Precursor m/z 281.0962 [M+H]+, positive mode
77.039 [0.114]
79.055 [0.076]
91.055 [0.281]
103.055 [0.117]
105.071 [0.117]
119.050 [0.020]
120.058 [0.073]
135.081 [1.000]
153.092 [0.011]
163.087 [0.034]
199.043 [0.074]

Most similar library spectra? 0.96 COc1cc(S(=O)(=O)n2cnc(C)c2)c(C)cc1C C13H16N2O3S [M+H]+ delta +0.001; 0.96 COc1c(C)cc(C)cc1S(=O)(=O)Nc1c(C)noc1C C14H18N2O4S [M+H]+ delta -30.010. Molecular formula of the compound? C13H16N2O3S. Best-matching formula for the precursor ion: C13H17N2O3S+. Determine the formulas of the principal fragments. 135.081 C9H11O+, 105.071 C8H9+, 91.055 C7H7+. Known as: 1-(5-methoxy-2,4-dimethylbenzenesulfonyl)-3-methyl-1H-pyrazole. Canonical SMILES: COc1cc(S(=O)(=O)n2ccc(C)n2)c(C)cc1C. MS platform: Bruker timsTOF Pro 2. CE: 20/40/60 eV combined. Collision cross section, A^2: 160.3.
